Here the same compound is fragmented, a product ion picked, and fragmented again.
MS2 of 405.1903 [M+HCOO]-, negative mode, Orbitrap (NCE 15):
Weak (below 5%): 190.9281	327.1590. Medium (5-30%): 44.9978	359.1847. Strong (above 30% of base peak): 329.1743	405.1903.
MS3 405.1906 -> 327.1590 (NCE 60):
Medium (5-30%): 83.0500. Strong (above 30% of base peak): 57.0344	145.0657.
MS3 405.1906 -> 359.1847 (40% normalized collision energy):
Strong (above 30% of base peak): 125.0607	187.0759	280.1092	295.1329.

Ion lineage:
C22H29O7- -(C2H6O3)-> C20H23O4-
C22H29O7- -(CH2O2)-> C21H27O5-
Best-fit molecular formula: C21H28O5
Chemotaxonomic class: Hydroxysteroids
Please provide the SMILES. CC12C=CC(=O)C=C1CCC1C2C(O)CC2(C)C1CCC2(O)C(=O)CO
What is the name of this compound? prednisolone
